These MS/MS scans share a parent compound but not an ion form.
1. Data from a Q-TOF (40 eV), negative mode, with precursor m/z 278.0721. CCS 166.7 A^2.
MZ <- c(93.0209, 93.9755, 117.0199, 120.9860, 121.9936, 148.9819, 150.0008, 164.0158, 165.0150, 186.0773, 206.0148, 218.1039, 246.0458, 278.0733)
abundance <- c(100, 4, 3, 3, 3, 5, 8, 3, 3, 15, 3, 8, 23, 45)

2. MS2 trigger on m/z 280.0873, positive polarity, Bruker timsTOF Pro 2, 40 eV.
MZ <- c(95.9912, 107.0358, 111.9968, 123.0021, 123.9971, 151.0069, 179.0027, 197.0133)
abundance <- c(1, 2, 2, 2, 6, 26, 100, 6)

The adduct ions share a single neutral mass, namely 279.0794 from 278.0721 as [M-H]-; 279.0800 from 280.0873 as [M+H]+.
{"formula": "C11H13N5O2S", "fragments": "from the [M+H]+ precursor, 179.0027 C6H3N4OS+; 151.0069 C5H3N4S+", "smiles": "[nH]1cnnc1-c1nc(C(=O)N2CCC(OC)C2)cs1"}
